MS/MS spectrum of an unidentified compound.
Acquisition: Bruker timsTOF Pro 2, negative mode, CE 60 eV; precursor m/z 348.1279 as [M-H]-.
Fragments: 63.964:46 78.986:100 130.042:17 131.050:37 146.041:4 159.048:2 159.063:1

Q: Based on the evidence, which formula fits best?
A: C18H23NO4S
Q: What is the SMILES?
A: Cc1cccc2oc(C(=O)NCC3(S(C)(=O)=O)CCCCC3)cc12
